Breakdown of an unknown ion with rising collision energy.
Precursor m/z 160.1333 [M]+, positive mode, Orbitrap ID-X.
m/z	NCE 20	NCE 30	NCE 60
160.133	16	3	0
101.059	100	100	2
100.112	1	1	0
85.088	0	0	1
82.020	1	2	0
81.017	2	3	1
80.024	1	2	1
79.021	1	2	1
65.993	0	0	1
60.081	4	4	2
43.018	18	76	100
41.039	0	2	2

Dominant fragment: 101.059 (C5H9O2+) at low energy, 43.018 (C2H3O+) at high energy.
FORMULA	C8H18NO2+
CLASS	Organonitrogen compounds / Quaternary ammonium salts
SMILES	CC(=O)OC(C)C[N+](C)(C)C
NAME	CAS-62-51-1
